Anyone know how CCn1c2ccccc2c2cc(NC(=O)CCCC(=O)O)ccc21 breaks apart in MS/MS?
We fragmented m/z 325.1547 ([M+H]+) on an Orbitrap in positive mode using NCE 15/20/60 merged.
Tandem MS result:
325.1539 / 25 C19H21N2O3+; 307.1443 / 100 C19H19N2O2+; 279.1495 / 15 C18H19N2O+; 261.1386 / 6 C18H17N2+; 232.0995 / 4 C16H12N2+; 223.1227 / 31 C15H15N2+; 211.1227 / 40 C14H15N2+; 210.1149 / 8 C14H14N2+; 209.1070 / 40 C14H13N2+; 182.0834 / 14 C12H10N2+; 179.0725 / 4 C13H9N+; 87.0433 / 4 C4H7O2+
